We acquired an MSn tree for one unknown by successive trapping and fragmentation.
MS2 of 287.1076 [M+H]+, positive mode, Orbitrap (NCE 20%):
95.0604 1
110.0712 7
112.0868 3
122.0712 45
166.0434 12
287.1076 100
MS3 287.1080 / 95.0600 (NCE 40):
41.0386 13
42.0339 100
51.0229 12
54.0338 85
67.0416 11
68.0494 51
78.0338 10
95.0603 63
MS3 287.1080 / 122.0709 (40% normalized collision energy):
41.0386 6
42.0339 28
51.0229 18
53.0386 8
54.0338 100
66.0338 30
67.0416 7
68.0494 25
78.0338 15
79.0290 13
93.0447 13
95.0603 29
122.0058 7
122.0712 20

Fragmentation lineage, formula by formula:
C13H15N6S+, minus C8H8N4S gives C5H7N2+
C13H15N6S+, minus C7H7N3S gives C6H8N3+
{"formula": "C13H14N6S", "smiles": "n1cnc2scc(C)c2c1N1Cc2c(N)nn(C)c2C1"}
